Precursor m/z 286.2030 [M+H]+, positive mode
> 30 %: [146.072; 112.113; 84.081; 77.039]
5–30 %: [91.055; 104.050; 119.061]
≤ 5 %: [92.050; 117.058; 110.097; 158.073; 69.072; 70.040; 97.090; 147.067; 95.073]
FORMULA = C16H23N5
DIAGNOSTIC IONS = 84.081 = tetrahydropyridinium (piperidine type); 77.039 = phenyl
RDBE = 8
SMILES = CC1CC(NCc2nncn2-c2ccccc2)CCN1C
NAME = 1,2-dimethyl-N-[(4-phenyl-4H-1,2,4-triazol-3-yl)methyl]piperidin-4-amine
INSTRUMENT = Bruker timsTOF Pro 2
COLLISION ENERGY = 60 eV
CCS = 166.8
